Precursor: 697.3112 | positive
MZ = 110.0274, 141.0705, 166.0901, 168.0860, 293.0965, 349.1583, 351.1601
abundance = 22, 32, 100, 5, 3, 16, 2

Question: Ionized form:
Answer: [2M+H]+
Question: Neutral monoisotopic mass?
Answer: 348.1508
Question: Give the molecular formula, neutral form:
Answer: C18H24N2O3S
Question: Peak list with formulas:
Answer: 349.1583 C18H25N2O3S+; 166.0901 C6H16NO2S+; 141.0705 C11H9+; 110.0274 C2H8NO2S+
Question: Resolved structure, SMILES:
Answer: CC(C)(C)S(=O)(=O)CCNC(=O)NCc1ccc2ccccc2c1
Question: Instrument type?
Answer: Bruker timsTOF Pro 2
Question: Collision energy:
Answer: 40 eV
Question: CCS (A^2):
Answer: 250.7
